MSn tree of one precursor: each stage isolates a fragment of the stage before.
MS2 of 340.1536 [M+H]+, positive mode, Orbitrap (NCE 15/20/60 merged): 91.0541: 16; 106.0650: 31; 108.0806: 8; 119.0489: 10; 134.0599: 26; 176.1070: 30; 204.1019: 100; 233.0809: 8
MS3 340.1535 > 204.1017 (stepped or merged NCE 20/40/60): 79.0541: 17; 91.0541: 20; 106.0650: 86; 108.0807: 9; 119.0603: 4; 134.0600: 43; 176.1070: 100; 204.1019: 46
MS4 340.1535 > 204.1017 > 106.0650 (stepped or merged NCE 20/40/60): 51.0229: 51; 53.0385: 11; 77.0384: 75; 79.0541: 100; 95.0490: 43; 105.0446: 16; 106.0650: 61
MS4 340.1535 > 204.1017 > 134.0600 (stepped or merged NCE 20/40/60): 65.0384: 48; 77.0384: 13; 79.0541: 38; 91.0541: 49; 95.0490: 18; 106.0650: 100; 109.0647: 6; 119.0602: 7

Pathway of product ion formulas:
C20H22NO4+ -(C8H8O2)-> C12H14NO2+ -(C5H6O2)-> C7H8N+
C20H22NO4+ -(C8H8O2)-> C12H14NO2+ -(C4H6O)-> C8H8NO+
{"formula": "C20H21NO4", "smiles": "Cc1ccc(NC(=O)CCCC(=O)OCC(=O)c2ccccc2)cc1"}
